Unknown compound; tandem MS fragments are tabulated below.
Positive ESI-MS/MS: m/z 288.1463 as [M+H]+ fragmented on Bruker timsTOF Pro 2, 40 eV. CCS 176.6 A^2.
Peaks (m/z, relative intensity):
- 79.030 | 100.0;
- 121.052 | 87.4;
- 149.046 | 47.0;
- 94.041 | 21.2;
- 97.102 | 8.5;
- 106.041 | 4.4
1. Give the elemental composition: C14H17N5O2
2. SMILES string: CC1(CNC(=O)c2nc(-c3cnccn3)no2)CCCC1
